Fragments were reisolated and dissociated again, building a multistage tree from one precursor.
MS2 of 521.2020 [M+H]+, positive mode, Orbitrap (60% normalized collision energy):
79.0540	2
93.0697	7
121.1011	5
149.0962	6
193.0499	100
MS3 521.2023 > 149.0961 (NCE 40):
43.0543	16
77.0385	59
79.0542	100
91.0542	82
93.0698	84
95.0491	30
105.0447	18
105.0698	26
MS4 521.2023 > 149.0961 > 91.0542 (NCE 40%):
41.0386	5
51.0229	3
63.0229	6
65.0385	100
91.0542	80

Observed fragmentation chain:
C26H33O11+ -(C16H20O10)-> C10H13O+ -(C3H6O)-> C7H7+
Formula: C26H32O11
Np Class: Polyketides; Chromanes
Smiles: C1=C(C(=O)OCC2OC(Oc3cc(O)c4c(=O)cc(C)oc4c3)C(O)C(O)C2O)CCC(C(C)(C)O)C1
Name: cypellocarpin C
